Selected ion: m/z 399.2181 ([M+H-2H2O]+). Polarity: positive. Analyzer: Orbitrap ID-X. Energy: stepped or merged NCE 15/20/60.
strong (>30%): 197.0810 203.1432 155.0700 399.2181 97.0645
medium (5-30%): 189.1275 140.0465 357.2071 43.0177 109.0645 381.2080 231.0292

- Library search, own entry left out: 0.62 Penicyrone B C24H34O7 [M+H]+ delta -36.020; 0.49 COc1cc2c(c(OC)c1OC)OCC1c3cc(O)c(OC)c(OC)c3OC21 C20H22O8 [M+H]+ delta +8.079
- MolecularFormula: C24H34O7
- Ion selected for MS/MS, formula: C24H31O5+
- What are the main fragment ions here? 203.1432 C14H19O+; 197.0810 C10H13O4+; 189.1275 C13H17O+; 155.0700 C8H11O3+; 97.0645 C6H9O+
- Where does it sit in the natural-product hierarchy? Polyketides; Linear polyketides; Open-chain polyketides
- Top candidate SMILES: Cc1c(OC)c(C)c(C(C)(O)C(O)C(C)=CC(C)=CC2(C)OC(C)C3(C)OC23)oc1=O
- Name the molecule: Verrucosidinol
